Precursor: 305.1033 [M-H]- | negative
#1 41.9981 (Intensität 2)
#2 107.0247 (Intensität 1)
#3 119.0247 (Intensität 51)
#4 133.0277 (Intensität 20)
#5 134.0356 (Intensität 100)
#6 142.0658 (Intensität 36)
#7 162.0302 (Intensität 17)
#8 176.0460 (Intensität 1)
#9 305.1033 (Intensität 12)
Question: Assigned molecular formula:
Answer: C17H14N4O2
Question: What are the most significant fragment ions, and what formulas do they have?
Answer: 162.0302 C7H4N3O2-, 142.0658 C10H8N-, 134.0356 C6H4N3O-, 133.0277 C6H3N3O-
Question: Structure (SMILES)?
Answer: c1cccc2c(CCc3nc(-c4ccc(=O)[nH]c4)no3)c[nH]c12
Question: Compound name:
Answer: 5-{5-[2-(1H-INDOL-3-YL)ETHYL]-1,2,4-OXADIAZOL-3-YL}-1,2-DIHYDROPYRIDIN-2-ONE
Question: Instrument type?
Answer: Orbitrap ID-X
Question: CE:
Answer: NCE 20/30/60 merged
